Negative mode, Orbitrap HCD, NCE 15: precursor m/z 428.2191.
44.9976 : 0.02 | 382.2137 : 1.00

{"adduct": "[M+HCOO]-", "formula": "C22H29N3O3", "precursor_ion": "C23H30N3O5-", "fragments": "382.2137 C22H28N3O3-", "smiles": "O=C(Cn1ccc(=O)c2ccccc21)NCC1(N2CCOCC2)CCCCC1"}
